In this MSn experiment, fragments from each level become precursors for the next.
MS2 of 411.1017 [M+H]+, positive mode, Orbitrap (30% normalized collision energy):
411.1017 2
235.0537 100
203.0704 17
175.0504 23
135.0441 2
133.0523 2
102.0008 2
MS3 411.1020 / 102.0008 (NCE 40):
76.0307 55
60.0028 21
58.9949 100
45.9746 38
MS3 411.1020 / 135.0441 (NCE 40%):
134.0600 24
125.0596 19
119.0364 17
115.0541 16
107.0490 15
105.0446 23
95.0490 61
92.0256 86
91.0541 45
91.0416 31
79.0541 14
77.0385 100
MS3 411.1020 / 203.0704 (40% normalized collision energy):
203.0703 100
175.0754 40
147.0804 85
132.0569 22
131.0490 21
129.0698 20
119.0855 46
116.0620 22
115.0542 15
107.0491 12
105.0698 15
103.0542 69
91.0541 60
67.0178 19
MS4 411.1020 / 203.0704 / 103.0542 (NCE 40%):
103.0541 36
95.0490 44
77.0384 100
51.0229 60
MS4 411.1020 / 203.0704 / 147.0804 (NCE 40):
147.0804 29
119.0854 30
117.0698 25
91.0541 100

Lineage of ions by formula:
C21H19N2O5S+, minus C13H12N2O3S gives C8H7O2+
C21H19N2O5S+, minus C9H8N2O2S gives C12H11O3+, minus C4H4O3 gives C8H7+
C21H19N2O5S+, minus C9H8N2O2S gives C12H11O3+, minus C2O2 gives C10H11O+
Elemental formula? C21H18N2O5S. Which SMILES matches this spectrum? COc1cccc(-c2nnc(SCCOc3ccc4c(C)cc(=O)oc4c3)o2)c1.
